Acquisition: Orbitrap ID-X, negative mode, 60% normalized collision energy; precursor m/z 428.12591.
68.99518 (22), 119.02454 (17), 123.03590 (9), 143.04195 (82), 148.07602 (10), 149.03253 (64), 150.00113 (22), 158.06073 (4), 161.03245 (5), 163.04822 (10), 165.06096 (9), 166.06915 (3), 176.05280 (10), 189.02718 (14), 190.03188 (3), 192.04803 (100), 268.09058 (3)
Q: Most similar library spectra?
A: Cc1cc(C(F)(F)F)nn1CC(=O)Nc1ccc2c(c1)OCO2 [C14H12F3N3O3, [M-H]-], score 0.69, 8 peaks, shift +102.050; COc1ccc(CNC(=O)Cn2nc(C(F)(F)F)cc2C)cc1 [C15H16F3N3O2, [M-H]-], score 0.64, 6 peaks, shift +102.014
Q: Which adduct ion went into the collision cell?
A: [M-H]-
Q: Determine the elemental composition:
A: C19H22F3N3O3S
Q: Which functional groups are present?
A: ester, amide, thiophene, pyrazole, trifluoromethyl
Q: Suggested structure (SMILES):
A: CCOC(=O)c1c(NC(=O)Cn2nc(C(F)(F)F)cc2C)sc2c1CCC(C)C2
